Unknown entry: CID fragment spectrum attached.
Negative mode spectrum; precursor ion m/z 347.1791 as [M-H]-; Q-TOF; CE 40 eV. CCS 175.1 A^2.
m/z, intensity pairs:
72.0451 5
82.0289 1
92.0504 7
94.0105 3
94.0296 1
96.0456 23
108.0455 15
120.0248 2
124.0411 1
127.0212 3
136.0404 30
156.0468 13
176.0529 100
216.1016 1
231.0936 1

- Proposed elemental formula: C16H26F2N2O4
- Please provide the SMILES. FC(F)(C(=O)N1CCCC(O)(CC(=O)NC)C1)C1(O)CCCCC1
- Give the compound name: 2-{1-[2,2-difluoro-2-(1-hydroxycyclohexyl)acetyl]-3-hydroxypiperidin-3-yl}-N-methylacetamide
